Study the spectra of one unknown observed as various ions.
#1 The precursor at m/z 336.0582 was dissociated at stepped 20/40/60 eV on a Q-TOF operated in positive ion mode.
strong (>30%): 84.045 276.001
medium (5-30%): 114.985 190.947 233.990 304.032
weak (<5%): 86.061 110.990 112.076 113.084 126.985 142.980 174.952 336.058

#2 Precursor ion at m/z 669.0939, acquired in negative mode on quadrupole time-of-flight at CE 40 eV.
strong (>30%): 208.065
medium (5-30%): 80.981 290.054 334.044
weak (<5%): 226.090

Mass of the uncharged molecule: 335.0509 from 336.0582 as [M+H]+, 335.0506 from 669.0939 as [2M-H]-.
FORMULA: C12H17NO6S2
FRAGMENTS: from the [M+H]+ precursor, 304.032 C11H14NO5S2+; 276.001 C9H10NO5S2+; 233.990 C7H8NO4S2+; 190.947 C5H3O4S2+; 84.045 C4H6NO+
SMILES: COCCC1COCCN1S(=O)(=O)c1cc(C(=O)O)cs1
NAME: 5-{[3-(2-methoxyethyl)morpholin-4-yl]sulfonyl}thiophene-3-carboxylic acid
